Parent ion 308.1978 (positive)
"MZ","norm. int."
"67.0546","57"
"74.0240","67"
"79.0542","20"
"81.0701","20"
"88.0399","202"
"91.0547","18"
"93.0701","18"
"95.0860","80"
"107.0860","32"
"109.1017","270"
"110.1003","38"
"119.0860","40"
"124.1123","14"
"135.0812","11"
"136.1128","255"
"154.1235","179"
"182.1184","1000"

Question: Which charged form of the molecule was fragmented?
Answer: [M+H]+
Question: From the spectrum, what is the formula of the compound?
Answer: C16H25N3O3
Question: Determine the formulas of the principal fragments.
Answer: 182.1184 C10H16NO2+, 154.1235 C9H16NO+, 136.1128 C9H14N+, 109.1017 C8H13+, 88.0399 C3H6NO2+
Question: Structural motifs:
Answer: carboxylic acid, tertiary amine, pyrrolidine
Question: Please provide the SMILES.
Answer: C(C)(C)Cc1noc(CN2C(C(=O)O)CC3CCCCC32)n1
Question: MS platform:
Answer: Bruker timsTOF Pro 2
Question: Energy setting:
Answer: 40 eV
Question: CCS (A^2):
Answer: 176.2
